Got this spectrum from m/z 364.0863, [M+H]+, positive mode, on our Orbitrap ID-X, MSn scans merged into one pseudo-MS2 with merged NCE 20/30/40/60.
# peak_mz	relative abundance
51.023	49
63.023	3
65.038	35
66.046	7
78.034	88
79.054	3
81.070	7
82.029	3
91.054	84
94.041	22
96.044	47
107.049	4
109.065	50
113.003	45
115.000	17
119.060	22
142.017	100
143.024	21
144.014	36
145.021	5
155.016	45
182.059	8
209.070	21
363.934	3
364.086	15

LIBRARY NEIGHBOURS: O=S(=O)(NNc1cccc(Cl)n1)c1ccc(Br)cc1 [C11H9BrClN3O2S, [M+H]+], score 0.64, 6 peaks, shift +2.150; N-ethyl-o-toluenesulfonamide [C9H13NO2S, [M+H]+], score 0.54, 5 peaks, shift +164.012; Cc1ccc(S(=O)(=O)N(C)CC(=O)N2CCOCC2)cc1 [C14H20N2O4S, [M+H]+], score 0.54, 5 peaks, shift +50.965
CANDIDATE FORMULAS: C18H13N5O2S (+0.1 ppm), C11H19F2NO8S (-2.5 ppm), C14H22Cl2F3NS (-3.3 ppm); 55 CHNOPSFCl formulas within 5 ppm
FORMULA: C18H13N5O2S
SMILES: Cc1ccccc1S(=O)(=O)Nc1nc2nc3ccccc3n2cc1C#N
